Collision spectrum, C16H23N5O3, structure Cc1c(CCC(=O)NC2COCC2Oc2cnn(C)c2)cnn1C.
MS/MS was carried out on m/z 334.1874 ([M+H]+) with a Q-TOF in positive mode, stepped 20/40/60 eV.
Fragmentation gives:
mz | INTENSITY | Ion
:--- | :--- | :---
82.066 | 0.03 | C5H8N+
97.078 | 0.04 | C5H9N2+
99.056 | 0.05 | C4H7N2O+
109.077 | 0.78 | C6H9N2+
123.093 | 0.11 | C7H11N2+
151.088 | 0.30 | C8H11N2O+
167.083 | 0.05 | C8H11N2O2+
184.109 | 0.17 | C8H14N3O2+
334.188 | 1.00 | C16H24N5O3+
Collision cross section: 173.8
